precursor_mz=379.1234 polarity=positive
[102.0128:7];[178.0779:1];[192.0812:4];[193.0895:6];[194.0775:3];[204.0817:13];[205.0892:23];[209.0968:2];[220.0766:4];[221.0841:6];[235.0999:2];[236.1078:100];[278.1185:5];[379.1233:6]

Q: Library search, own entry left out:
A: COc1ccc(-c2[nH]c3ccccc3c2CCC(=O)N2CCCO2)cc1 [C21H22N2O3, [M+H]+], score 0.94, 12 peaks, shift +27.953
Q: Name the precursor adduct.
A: [M+H]+
Q: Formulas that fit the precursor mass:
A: C13H18N10S2 (+1.0 ppm), C20H18N4O2S (+2.8 ppm), C14H21Cl2FN6O (+6.2 ppm), C13H21F3O9 (+6.2 ppm), C22H19ClN2O2 (+6.9 ppm); 145 CHNOPSFCl formulas within 10 ppm
Q: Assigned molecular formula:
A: C20H18N4O2S
Q: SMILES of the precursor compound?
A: s1cnnc1NC(=O)CCc1c(-c2ccc(OC)cc2)[nH]c2ccccc12
Q: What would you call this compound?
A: 3-[2-(4-methoxyphenyl)-1H-indol-3-yl]-N-(1,3,4-thiadiazol-2-yl)propanamide
Q: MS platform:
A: Bruker timsTOF Pro 2
Q: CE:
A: stepped 20/40/60 eV
Q: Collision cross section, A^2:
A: 185.9
